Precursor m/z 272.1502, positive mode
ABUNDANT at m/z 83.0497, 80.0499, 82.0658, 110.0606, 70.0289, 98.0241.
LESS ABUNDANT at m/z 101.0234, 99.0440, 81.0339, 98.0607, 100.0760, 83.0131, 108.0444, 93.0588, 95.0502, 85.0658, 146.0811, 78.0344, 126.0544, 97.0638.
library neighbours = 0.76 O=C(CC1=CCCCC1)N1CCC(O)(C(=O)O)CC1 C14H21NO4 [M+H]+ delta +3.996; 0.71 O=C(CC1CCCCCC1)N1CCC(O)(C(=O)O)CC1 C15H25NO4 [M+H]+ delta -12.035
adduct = [M+H]+
neutral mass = 271.1420
formula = C13H21NO5
precursor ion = C13H22NO5+
fragments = 110.0606 C6H8NO+; 101.0234 C4H5O3+; 99.0440 C5H7O2+; 98.0241 C4H4NO2+; 83.0497 C5H7O+; 82.0658 C5H8N+; 80.0499 C5H6N+; 70.0289 C3H4NO+
groups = carboxylic acid, amide, alcohol, methoxy, piperidine
smiles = COC1(CC(=O)N2CCC(O)(C(=O)O)CC2)CCC1
instrument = Bruker timsTOF Pro 2
collision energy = 60 eV
